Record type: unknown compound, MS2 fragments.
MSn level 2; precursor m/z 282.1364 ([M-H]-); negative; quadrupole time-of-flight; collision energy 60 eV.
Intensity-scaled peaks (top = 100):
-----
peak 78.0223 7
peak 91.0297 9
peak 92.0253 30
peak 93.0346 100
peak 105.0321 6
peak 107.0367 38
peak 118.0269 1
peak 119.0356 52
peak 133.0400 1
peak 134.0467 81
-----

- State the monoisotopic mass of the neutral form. 283.1433
- Annotated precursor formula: C15H16N5O-
- Major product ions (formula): 134.0467 C5H4N5-, 119.0356 C5H3N4-, 93.0346 C6H5O-
- How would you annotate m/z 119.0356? C5H3N4-
- Assign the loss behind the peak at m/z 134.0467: C10H12O
- Assigned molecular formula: C15H17N5O
- How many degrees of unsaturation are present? 10
- Which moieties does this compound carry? aniline nitrogen, benzene ring
- Proposed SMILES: CC(C)Oc1ccccc1CNc1ccc2nncn2n1
